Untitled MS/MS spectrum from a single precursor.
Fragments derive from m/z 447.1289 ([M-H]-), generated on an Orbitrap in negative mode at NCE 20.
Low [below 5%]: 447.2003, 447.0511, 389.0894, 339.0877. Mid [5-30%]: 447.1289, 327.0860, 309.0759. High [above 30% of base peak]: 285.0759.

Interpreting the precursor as [M-H]- gives M = 447.1289 + 1.0073, i.e. 448.1362 Da.
At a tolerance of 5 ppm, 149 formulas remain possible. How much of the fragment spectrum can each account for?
C17H25ClN4O8 +0.2 ppm, 100%
C16H25FN6O4S2 -0.2 ppm, 100%
C12H22F2N6O10 -0.8 ppm, 100%
C17H29N4O4PS2 -1.4 ppm, 100%
C22H24O10 -1.7 ppm, 98%
Rather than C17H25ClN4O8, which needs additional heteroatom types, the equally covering C22H24O10 is selected (-1.7 ppm, RDBE 11).
Fragment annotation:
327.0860 C18H15O6-, loss of C4H8O4
309.0759 C18H13O5-, loss of C4H10O5
285.0759 C16H13O5-, loss of an anhydrohexose (C6H10O5)
Candidate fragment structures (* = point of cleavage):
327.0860 *C(O)C(*)Oc1cc(O)c2c(c1)OC(c1ccc(OC)cc1)CC2=O
285.0759 *Oc1cc(O)c2c(c1)OC(c1ccc(OC)cc1)CC2=O
Here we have Isosakuranin, C22H24O10, whose SMILES is COc1ccc(C2CC(=O)c3c(O)cc(OC4OC(CO)C(O)C(O)C4O)cc3O2)cc1.
Biosynthetic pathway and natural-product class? Shikimates and Phenylpropanoids; Flavonoids; Flavanones
